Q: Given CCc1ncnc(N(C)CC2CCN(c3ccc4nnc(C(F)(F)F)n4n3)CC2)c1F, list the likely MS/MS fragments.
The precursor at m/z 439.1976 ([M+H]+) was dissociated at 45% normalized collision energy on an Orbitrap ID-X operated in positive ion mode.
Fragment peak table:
69.070=0.04|156.093=0.04|216.049=0.11|230.065=0.06|256.081=0.02|264.106=0.12|284.112=1.00|369.195=0.03|419.192=0.04|439.198=0.07
